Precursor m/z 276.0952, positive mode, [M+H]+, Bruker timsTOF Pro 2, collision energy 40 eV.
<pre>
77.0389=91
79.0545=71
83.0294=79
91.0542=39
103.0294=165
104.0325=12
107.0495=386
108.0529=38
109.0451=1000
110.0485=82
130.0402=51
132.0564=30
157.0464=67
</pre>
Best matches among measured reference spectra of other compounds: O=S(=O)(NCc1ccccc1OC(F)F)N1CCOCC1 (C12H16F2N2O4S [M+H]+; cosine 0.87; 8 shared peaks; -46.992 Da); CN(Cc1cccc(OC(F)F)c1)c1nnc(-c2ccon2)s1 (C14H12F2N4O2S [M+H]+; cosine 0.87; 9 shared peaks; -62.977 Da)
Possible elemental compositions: C14H11F2N3O (+3.3 ppm), C8H14ClN7O2 (-6.6 ppm), C9H17F3NO3P (-6.9 ppm); 29 CHNOPSFCl formulas within 10 ppm
What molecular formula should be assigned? C14H11F2N3O
Identify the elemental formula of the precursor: C14H12F2N3O+
Propose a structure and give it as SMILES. N#Cc1ccc(NCc2ccccc2OC(F)F)nc1
